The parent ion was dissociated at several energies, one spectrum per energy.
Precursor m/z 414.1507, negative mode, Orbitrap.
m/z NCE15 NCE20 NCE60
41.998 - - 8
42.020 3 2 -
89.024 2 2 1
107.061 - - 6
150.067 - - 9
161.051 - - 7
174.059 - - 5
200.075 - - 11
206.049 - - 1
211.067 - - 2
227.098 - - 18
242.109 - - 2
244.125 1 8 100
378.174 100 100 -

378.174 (C21H21FN5O-) rules the low-energy spectrum, and 244.125 (C14H15FN3-) rules the high-energy one.
Adduct: [M+Cl]-
Fragments: 378.174 C21H21FN5O-; 244.125 C14H15FN3-; 227.098 C14H12FN2-; 200.075 C12H9FN2-
Formula: C21H22FN5O
Smiles: O=C(CCc1cncnc1)N1CCCCC1c1ncc(-c2cccc(F)c2)[nH]1
